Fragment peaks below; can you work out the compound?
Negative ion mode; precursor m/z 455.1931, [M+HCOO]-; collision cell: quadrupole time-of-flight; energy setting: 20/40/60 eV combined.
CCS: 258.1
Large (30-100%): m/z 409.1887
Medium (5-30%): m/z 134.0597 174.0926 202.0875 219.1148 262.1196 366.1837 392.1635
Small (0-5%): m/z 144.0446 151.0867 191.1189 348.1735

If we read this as [M+HCOO]-, the neutral should be 455.1931 - 44.9982 = 410.1949 Da.
Note: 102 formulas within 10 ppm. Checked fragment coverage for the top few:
C17H27ClN8O2 +0.8 ppm, 100%
C22H26N4O4 -1.2 ppm, 100%
C16H27N8O3P +1.3 ppm, 100%
C23H27FN4S +2.1 ppm, 100%
C15H23FN10O3 +2.5 ppm, 100%
Rather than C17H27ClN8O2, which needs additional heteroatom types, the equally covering C22H26N4O4 is selected (-1.2 ppm, RDBE 12).
Fragments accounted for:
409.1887 C22H25N4O4-, loss of formic acid from the adduct (CH2O2)
392.1635 C22H22N3O4-, loss of CH5NO2
366.1837 C21H24N3O3-, loss of C2H3NO3
262.1196 C13H16N3O3-, loss of C10H11NO3
219.1148 C12H15N2O2-, loss of C11H12N2O4
202.0875 C12H12NO2-, loss of C11H15N3O4
191.1189 C11H15N2O-, loss of C12H12N2O5
174.0926 C11H12NO-, loss of C12H15N3O5
134.0597 C8H8NO-, loss of C15H19N3O5
Result: 2-{4-[({[1-(2-ethyl-3-oxo-3,4-dihydro-2H-1,4-benzoxazin-7-yl)ethyl]carbamoyl}amino)methyl]phenyl}acetamide | C22H26N4O4 | CCC1Oc2cc(C(C)NC(=O)NCc3ccc(CC(N)=O)cc3)ccc2NC1=O
